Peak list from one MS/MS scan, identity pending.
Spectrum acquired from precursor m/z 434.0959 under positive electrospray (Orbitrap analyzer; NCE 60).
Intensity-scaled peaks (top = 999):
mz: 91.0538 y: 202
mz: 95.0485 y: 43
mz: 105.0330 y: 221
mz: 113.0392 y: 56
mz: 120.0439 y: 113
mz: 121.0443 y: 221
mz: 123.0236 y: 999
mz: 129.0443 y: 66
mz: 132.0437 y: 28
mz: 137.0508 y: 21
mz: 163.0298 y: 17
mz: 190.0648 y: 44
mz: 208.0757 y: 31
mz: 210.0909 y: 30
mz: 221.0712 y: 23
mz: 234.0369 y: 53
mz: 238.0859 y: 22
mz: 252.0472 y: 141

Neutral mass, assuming [M+H]+: 434.0959 - 1.0073 = 433.0886 Da.
Of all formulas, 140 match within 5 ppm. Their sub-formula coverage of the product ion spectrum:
C11H16F4N7O5P -0.1 ppm, 100%
C20H14F3N3O5 +0.2 ppm, 100%
C10H12F5N9O5 +1.1 ppm, 100%
C23H16FN3O3S -2.3 ppm, 100%
Tie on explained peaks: C23H16FN3O3S vs C20H14F3N3O5. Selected C23H16FN3O3S at -2.3 ppm, RDBE 17.
Reading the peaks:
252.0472 C15H10NOS+, loss of C8H7FN2O2
208.0757 C14H10NO+, loss of C9H7FN2O2S
190.0648 C14H8N+, loss of C9H9FN2O3S
129.0443 C8H5N2+, loss of C15H12FNO3S
120.0439 C7H6NO+, loss of C16H11FN2O2S
105.0330 C7H5O+, loss of C16H12FN3O2S; benzoyl
Annotated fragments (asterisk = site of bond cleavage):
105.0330 *C(=O)c1ccccc1
ID: O=C(CSc1nnc(-c2cccc(F)c2)o1)Nc1ccccc1C(=O)c1ccccc1  FORMULA: C23H16FN3O3S
